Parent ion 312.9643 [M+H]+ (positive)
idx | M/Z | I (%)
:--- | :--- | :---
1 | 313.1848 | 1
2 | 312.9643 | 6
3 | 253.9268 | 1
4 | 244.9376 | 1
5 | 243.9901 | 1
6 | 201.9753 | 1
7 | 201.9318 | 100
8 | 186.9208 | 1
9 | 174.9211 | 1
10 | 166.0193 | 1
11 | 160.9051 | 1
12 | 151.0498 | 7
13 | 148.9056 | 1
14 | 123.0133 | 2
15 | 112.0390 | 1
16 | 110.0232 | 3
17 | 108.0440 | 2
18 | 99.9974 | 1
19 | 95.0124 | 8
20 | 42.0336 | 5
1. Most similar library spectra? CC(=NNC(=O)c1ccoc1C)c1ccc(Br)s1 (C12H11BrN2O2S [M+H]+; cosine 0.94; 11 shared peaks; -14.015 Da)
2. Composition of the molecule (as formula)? C11H9BrN2O2S
3. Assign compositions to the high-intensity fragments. 201.9318 C6H5BrNS+, 151.0498 C7H7N2O2+, 95.0124 C5H3O2+
4. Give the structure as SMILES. CC(=NNC(=O)c1ccco1)c1ccc(Br)s1
5. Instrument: Orbitrap ID-X
6. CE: NCE 30
